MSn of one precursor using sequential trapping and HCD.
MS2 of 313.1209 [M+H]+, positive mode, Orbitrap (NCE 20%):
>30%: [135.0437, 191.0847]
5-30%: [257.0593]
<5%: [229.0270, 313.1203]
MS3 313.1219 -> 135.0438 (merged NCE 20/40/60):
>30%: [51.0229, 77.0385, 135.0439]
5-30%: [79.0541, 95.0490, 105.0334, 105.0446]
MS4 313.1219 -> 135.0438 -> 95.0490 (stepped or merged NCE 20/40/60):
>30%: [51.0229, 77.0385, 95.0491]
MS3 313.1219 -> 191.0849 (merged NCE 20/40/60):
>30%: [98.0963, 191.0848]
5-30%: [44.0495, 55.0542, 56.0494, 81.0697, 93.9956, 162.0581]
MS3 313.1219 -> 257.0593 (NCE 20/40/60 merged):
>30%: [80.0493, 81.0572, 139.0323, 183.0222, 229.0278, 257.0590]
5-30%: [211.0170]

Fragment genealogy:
C14H21N2O4S+ -(C6H14N2O2S)-> C8H7O2+ -(C2O)-> C6H7O+
C14H21N2O4S+ -(C7H6O2)-> C7H15N2O2S+
C14H21N2O4S+ -(C4H8)-> C10H13N2O4S+
Which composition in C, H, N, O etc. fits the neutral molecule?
C14H20N2O4S
Structure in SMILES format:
C1CCCN(S(=O)(=O)NCc2ccc3c(c2)OCO3)CC1
Common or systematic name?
N-(1,3-benzodioxol-5-ylmethyl)-1-azepanesulfonamide
